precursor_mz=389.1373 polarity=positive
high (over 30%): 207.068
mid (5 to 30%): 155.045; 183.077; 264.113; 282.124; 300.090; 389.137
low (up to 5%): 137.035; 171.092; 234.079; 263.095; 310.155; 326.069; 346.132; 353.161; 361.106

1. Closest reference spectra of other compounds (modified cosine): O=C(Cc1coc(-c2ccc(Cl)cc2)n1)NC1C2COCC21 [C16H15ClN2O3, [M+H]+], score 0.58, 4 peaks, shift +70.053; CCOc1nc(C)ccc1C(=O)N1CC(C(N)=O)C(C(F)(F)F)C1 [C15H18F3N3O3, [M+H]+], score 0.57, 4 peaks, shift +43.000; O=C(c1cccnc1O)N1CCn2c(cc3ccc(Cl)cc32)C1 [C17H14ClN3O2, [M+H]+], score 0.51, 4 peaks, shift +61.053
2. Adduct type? [M+H]+
3. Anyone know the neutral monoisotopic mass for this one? 388.1302
4. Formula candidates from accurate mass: C19H21ClN4O3 (-0.5 ppm), C17H25O8P (+3.4 ppm), C16H27ClF2O4S (+3.5 ppm), C13H25FN2O8S (-4.0 ppm), C17H25F5S2 (-4.5 ppm); 71 CHNOPSFCl formulas within 5 ppm
5. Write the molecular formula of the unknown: C19H21ClN4O3
6. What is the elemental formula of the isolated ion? C19H22ClN4O3+
7. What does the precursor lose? CHNO (isocyanic acid) to 346.132
8. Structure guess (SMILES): c1(Cl)c(C2NC(=O)NC(C)=C2C(=O)OCC)c(C)nn1-c1ccc(C)cc1
9. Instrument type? Orbitrap ID-X
10. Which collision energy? 30% (normalized)
